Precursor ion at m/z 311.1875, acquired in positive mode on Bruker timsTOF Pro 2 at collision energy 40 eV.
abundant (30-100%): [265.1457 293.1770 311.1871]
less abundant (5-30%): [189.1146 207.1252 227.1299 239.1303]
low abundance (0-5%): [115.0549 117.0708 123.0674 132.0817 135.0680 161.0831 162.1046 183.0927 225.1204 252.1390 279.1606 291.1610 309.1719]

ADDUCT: [M+H]+
NEUTRAL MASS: 310.1794
PRECURSOR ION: C18H23N4O+
FRAGMENTS: 293.1770 C18H21N4+, 265.1457 C16H17N4+, 207.1252 C10H15N4O+
NEUTRAL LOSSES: H2O (water) to 293.1770
FORMULA: C18H22N4O
SMILES: OCC1CCCN1c1cc(N2CCc3ccccc3C2)ncn1
